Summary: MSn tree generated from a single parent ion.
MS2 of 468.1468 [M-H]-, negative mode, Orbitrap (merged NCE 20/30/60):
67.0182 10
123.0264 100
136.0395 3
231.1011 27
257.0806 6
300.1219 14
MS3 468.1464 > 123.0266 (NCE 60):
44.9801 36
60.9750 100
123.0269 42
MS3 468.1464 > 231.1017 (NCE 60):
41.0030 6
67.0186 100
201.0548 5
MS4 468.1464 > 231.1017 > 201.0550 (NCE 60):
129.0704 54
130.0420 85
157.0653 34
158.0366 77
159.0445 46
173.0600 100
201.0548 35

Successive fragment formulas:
C25H26NO6S- -(C18H19NO6)-> C7H7S-
C25H26NO6S- -(C11H11NO3S)-> C14H15O3- -(C2H6)-> C12H9O3-
{"formula": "C25H27NO6S", "class": "Carboxylic acids and derivatives", "smiles": "COc1ccc2c(C)c(CCC(=O)NC(CSCc3ccccc3)C(=O)O)c(=O)oc2c1C", "name": "EiM07-20368"}
